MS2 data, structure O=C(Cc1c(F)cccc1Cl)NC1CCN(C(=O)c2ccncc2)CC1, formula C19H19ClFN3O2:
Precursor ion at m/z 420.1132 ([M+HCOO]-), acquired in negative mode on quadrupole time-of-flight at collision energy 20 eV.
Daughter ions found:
**s over 30%** 354.1007 [C19H17ClN3O2-]
**m 5 to 30%** 143.0063 [C7H5ClF-], 374.1071 [C19H18ClFN3O2-]
CCS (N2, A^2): 201.0
